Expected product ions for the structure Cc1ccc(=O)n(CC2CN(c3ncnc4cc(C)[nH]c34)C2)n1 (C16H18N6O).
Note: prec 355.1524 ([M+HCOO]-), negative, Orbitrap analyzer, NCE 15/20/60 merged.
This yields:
above 30% of base peak | 309.147 159.067 [C8H7N4-]
5-30% | 109.040 [C5H5N2O-] 132.056 [C7H6N3-] 44.998 157.051 [C8H5N4-]
below 5% | 199.098 [C11H11N4-] 147.067 [C7H7N4-]
